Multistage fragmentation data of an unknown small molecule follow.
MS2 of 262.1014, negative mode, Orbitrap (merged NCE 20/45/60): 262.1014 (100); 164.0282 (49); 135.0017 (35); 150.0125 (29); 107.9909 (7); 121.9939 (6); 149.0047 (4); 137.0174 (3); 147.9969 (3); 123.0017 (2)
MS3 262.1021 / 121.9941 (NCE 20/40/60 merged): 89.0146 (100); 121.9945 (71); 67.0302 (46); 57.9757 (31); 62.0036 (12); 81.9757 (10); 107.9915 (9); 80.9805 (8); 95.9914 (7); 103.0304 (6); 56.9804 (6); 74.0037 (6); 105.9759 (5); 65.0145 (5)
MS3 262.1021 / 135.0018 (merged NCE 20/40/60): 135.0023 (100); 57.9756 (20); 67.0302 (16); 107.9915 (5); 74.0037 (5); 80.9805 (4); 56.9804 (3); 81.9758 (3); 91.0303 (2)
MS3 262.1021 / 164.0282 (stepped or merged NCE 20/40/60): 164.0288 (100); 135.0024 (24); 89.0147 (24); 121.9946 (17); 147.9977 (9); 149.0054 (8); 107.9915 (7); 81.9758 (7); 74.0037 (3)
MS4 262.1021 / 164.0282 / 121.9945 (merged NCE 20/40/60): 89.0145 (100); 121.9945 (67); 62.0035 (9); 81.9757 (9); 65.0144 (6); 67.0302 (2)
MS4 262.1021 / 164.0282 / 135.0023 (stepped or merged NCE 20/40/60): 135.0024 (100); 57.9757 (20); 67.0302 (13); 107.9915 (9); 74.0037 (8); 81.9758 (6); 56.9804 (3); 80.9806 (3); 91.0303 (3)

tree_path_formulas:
C13H16N3OS-, minus C7H13NO gives C6H3N2S-
C13H16N3OS-, minus C6H10O gives C7H6N3S-, minus C2H4N gives C5H2N2S-
C13H16N3OS-, minus C6H10O gives C7H6N3S-, minus CH3N gives C6H3N2S-
The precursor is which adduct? [M-H]-. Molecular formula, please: C13H17N3OS. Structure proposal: OC1(CNc2ncnc3sccc23)CCCCC1.
